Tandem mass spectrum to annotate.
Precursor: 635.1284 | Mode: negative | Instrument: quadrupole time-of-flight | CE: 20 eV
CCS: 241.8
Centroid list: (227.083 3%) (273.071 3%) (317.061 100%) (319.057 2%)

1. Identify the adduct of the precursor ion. [2M-H]-
2. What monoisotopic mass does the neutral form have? 318.0674
3. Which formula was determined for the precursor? C30H27N4O8S2-
4. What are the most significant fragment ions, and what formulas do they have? 227.083 C13H11N2O2-
5. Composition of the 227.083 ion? C13H11N2O2-
6. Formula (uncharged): C15H14N2O4S
7. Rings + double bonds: 10
8. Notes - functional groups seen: carboxylic acid; amide; thioether; benzene ring; pyridine
9. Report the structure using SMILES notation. O=C(NC1(C(=O)O)CCSC1)c1cc2ccccc2c(=O)[nH]1
